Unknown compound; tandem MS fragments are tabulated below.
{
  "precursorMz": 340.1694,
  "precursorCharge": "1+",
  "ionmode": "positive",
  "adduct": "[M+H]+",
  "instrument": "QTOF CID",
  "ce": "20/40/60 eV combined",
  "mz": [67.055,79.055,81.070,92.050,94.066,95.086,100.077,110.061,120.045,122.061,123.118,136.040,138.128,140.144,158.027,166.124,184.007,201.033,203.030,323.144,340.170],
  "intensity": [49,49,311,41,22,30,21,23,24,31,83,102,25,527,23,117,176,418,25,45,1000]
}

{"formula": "C16H25N3O3S", "smiles": "Cc1[nH]c(C(=O)N2CCCC2C2CCCC2)c(C)c1S(N)(=O)=O"}
